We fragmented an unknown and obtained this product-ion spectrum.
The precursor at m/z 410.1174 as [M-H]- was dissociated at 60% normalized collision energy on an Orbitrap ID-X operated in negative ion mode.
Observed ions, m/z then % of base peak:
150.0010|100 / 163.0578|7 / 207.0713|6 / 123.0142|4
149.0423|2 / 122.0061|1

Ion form [M-H]-; neutral M computed as 410.1174 + 1.0073 = 411.1247.
formula_candidates=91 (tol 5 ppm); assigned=C21H21N3O4S; error=-1.5 ppm; rdbe=13
My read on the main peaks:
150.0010 C7H4NOS-, loss of C14H16N2O3
123.0142 C6H5NS-, loss of C15H15N2O4
Putative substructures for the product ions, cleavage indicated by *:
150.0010 *Sc1ccc(NC(*)=O)cc1
123.0142 *Nc1ccc(S*)cc1
Spectrum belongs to N-[4-({[5-(2H-1,3-BENZODIOXOL-5-YL)-1,3,4-OXADIAZOL-2-YL]METHYL}SULFANYL)PHENYL]PENTANAMIDE (C21H21N3O4S); structure given as CCCCC(=O)Nc1ccc(SCc2nnc(-c3ccc4c(c3)OCO4)o2)cc1.
